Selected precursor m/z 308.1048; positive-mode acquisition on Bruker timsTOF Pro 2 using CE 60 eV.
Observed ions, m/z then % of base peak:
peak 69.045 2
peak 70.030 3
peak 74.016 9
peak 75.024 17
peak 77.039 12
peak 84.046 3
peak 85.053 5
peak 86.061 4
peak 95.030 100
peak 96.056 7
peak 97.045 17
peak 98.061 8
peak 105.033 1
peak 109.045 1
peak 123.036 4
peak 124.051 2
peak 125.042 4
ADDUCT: [M+H]+
FORMULA: C14H14FN3O4
SMILES: O=C(COc1ccc(F)cc1)N1CCOC(c2ncon2)C1
